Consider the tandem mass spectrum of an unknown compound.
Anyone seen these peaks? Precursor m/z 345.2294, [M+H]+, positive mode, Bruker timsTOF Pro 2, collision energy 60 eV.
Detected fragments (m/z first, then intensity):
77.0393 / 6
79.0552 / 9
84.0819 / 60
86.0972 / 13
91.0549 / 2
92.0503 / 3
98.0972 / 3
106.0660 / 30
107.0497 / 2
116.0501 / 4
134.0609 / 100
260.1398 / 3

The [M+H]+ assignment implies a neutral mass of 345.2294 - 1.0073 = 344.2221 Da.
How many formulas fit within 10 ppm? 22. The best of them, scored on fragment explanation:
C12H28N10S +0.6 ppm, 98%
C16H29FN4O3 -0.7 ppm, 99%
C19H28N4O2 +2.6 ppm, 100%
C12H25FN10O +7.1 ppm, 100%
Fragments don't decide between C19H28N4O2 and C12H25FN10O here. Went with C19H28N4O2 (+2.6 ppm, RDBE 8).
Fragment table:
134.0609 C8H8NO+, loss of C11H21N3O
106.0660 C7H8N+, loss of C12H21N3O2
86.0972 C5H12N+, loss of C14H17N3O2
84.0819 C5H10N+, loss of C14H19N3O2; tetrahydropyridinium (piperidine type)
79.0552 C6H7+, loss of C13H22N4O2
Substructure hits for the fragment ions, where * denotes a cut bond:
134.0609 *Cc1cccc(C(N)=O)c1
106.0660 *NCc1cccc(*)c1
86.0972 *N1CCCCC1
84.0819 *N1CCCCC1
Answer: C19H28N4O2, NC(=O)c1cccc(CNC(=O)N2CCCC2CN2CCCCC2)c1
